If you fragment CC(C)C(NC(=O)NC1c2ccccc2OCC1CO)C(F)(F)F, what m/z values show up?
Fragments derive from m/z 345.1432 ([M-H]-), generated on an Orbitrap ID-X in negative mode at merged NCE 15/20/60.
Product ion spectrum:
x=204.066 y=100 (C11H10NO3-); x=148.040 y=49 (C8H6NO2-); x=93.035 y=34 (C6H5O-); x=41.998 y=32 (CNO-); x=120.046 y=22 (C7H6NO-); x=345.143 y=19 (C16H20F3N2O3-);
x=118.030 y=14 (C7H4NO-); x=178.087 y=14 (C10H12NO2-); x=325.136 y=13 (C16H19F2N2O3-); x=148.077 y=11 (C9H10NO-); x=305.130 y=5 (C16H18FN2O3-); x=44.014 y=5 (CH2NO-);
x=176.071 y=5 (C10H10NO2-); x=68.996 y=2 (CF3-)
